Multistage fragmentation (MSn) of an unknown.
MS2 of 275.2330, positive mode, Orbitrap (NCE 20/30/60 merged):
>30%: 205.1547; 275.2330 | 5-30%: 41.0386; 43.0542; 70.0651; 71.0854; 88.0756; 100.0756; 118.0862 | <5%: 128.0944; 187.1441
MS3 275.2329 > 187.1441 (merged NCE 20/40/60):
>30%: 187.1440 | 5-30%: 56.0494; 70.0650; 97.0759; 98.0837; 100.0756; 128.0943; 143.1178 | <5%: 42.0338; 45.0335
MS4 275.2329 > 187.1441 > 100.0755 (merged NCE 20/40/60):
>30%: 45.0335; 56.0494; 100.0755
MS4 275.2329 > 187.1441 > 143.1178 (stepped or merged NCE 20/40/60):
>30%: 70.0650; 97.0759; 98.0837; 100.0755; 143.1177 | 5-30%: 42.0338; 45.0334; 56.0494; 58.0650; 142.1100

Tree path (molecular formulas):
C14H31N2O3+ -(C5H12O)-> C9H19N2O2+ -(C4H9NO)-> C5H10NO+
C14H31N2O3+ -(C5H12O)-> C9H19N2O2+ -(C2H4O)-> C7H15N2O+
- What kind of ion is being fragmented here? [M+H]+
- Chemical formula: C14H30N2O3
- SMILES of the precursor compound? CCC(C)(C)OCC(O)CN1CCN(CCO)CC1
